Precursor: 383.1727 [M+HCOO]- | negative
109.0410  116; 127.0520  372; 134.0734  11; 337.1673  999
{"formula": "C19H22N4O2", "rdbe": "11", "smiles": "O=C1CCC(C(=O)NC2CCCc3c2cnn3Cc2ccccc2)N1", "instrument": "Bruker timsTOF Pro 2", "collision_energy": "stepped 20/40/60 eV", "ccs": "194.2"}
